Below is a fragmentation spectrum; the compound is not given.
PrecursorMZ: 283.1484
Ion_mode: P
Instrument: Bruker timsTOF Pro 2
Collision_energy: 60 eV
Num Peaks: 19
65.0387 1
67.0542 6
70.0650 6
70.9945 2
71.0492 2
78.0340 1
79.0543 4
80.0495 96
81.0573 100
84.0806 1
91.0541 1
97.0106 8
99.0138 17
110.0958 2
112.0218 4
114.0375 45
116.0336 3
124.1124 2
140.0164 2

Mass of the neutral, [M+H]+ basis: 283.1484 - 1.0073 = 282.1411 Da
Candidates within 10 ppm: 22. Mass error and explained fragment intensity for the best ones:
C9H17F3N6O -1.7 ppm, 75%
C14H22N2O2S +3.3 ppm, 99%
C7H19FN8OS +8.7 ppm, 97%
C9H20F2N6S -9.6 ppm, 99%
Fragment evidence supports C14H22N2O2S and C9H20F2N6S equally; accepted formula C14H22N2O2S at +3.3 ppm with RDBE 5.
The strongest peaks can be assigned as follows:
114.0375 C5H8NS+, loss of C9H15NO2
99.0138 C4H5NS+, loss of C10H18NO2
97.0106 C5H5S+, loss of C9H18N2O2
81.0573 C5H7N+, loss of C9H16NO2S
80.0495 C5H6N+, loss of C9H17NO2S
Substructures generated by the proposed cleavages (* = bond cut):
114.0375 *Nc1cscc1C
99.0138 *Nc1cscc1*
97.0106 *c1cscc1C
Best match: Cc1cscc1NC(=O)NCCCC1CCCCO1 [C14H22N2O2S]
